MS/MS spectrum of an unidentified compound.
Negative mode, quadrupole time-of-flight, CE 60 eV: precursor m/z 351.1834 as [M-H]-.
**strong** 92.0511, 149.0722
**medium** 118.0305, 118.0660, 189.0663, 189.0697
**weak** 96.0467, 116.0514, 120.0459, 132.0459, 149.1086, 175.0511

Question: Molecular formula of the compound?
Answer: C20H24N4O2
Question: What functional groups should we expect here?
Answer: amide; tertiary amine; aniline nitrogen; benzene ring; piperazine
Question: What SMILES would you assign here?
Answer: CNC(=O)c1cccc(NC(=O)CN2CCN(c3ccccc3)CC2)c1
